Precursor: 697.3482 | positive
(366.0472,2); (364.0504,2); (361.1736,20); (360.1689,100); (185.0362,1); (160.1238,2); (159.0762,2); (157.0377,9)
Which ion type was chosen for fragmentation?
[2M+Na]+
Based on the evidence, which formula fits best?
C20H23N3O2
Ion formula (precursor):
C40H46N6NaO4+
In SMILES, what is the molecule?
CC1(c2ccccc2)CCCN(C(=O)CNC(=O)c2ccccn2)C1
MS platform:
Bruker timsTOF Pro 2
Which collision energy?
60 eV
Collision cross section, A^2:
266.0
